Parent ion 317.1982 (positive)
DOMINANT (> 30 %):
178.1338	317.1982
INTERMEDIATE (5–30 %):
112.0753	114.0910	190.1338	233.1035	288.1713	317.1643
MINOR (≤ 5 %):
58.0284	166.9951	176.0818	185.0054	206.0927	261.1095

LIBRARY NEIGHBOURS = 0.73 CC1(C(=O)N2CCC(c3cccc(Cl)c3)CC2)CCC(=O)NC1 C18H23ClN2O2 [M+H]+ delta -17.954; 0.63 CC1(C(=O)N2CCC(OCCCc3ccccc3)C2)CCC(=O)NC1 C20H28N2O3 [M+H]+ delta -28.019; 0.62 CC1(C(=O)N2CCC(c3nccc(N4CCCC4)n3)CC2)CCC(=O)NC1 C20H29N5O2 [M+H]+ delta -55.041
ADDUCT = [M+H]+
FORMULA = C17H24N4O2
PRECURSOR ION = C17H25N4O2+
RDBE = 8
NAME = 5-methyl-5-[4-(4-methylpyrimidin-2-yl)piperidine-1-carbonyl]piperidin-2-one
SMILES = Cc1ccnc(C2CCN(C(=O)C3(C)CCC(=O)NC3)CC2)n1
INSTRUMENT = Orbitrap ID-X
COLLISION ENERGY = NCE 20
